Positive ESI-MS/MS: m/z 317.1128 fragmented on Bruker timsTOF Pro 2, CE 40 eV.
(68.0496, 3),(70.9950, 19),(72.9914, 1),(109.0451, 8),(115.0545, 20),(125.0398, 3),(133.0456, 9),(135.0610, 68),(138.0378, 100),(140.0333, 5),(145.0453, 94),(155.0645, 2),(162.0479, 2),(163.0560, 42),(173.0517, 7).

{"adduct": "[M+H]+", "formula": "C17H17FN2OS", "rdbe": "10", "smiles": "O=C(NCc1csc(C2CC2)n1)C1CC1c1ccccc1F"}
